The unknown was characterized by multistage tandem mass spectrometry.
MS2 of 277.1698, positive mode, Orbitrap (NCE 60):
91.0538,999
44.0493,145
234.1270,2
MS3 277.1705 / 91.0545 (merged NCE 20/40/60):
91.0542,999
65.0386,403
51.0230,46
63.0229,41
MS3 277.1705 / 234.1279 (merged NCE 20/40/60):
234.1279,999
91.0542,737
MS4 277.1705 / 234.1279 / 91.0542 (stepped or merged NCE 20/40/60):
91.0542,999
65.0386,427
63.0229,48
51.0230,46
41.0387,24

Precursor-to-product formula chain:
C19H21N2+, minus C12H14N2 gives C7H7+
C19H21N2+, minus C2H5N gives C17H16N+, minus C10H9N gives C7H7+
{"adduct": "[M+H]+", "formula": "C19H20N2", "smiles": "CN1CCc2c(c3ccccc3n2Cc2ccccc2)C1", "name": "Mebhydrolin"}
